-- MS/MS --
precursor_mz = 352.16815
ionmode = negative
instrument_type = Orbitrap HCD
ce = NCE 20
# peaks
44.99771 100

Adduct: [M+HCOO]-
Formula: C16H22FN3O2
Groups: tertiary amine; urea; benzene ring; morpholine; aryl fluoride
Smiles: CN1CCOC(CNC(=O)NC2CC2c2cccc(F)c2)C1
